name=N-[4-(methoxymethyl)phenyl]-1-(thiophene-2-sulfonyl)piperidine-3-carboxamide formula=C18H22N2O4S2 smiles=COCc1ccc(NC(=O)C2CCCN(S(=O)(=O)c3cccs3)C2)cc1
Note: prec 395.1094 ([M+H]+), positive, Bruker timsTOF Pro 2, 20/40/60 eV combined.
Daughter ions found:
98.990:14 106.066:100[C7H8N+] 146.957:67[C4H3O2S2+] 175.984:14[C5H6NO2S2+] 230.031:35[C9H12NO2S2+] 258.026:16[C10H12NO3S2+] 363.084:29[C17H19N2O3S2+]
